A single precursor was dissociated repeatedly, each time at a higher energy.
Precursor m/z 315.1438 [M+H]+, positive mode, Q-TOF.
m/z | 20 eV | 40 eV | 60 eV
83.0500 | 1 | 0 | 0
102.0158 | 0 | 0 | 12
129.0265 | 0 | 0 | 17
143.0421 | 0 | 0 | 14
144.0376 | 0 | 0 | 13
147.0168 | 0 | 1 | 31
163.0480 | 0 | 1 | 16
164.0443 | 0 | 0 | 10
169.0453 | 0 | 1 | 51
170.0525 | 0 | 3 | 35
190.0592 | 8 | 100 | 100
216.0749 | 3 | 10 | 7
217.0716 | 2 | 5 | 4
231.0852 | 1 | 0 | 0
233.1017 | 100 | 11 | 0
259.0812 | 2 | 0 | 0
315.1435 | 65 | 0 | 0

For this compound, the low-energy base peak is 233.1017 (C9H12F3N4+) and the high-energy base peak is 190.0592 (C7H7F3N3+).
{"fragments": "233.1017 C9H12F3N4+; 216.0749 C9H9F3N3+; 190.0592 C7H7F3N3+; 170.0525 C7H6F2N3+; 164.0443 C5H5F3N3+; 147.0168 C5H2F3N2+", "formula": "C14H17F3N4O", "smiles": "C=CCCC(=O)N1CCN(c2nccc(C(F)(F)F)n2)CC1"}
